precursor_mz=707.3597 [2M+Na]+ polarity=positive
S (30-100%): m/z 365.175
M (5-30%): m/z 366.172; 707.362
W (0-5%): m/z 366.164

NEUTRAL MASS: 342.1856
FORMULA: C19H23FN4O
INSTRUMENT: Bruker timsTOF Pro 2
COLLISION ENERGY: 20 eV
CCS: 270.5
